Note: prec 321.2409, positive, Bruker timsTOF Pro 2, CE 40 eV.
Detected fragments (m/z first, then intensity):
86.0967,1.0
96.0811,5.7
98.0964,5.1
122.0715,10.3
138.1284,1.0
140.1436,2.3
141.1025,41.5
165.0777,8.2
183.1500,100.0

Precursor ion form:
[M+H]+
What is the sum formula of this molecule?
C16H28N6O
Canonical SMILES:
C1CCN(C(C)C)CC1CNC(=O)NCCNc1ncccn1
